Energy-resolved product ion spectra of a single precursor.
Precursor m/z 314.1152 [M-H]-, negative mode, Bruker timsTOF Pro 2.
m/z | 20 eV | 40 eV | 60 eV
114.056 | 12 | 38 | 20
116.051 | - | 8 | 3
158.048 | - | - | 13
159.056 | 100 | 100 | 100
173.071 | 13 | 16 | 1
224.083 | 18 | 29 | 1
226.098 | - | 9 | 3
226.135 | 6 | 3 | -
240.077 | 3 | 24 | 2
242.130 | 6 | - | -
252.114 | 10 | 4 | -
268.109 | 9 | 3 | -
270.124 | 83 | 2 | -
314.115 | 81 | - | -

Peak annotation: 270.124 C15H16N3O2-, 240.077 C13H10N3O2-, 224.083 C13H10N3O-, 173.071 C10H9N2O-, 159.056 C9H7N2O-, 158.048 C9H6N2O-, 114.056 C5H8NO2-
Give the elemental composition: C16H17N3O4
Top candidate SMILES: Cc1cccc2c(=O)n(CC(=O)N3CCCC3C(=O)O)cnc12
What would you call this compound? (2R)-1-[2-(8-methyl-4-oxo-3,4-dihydroquinazolin-3-yl)acetyl]pyrrolidine-2-carboxylic acid
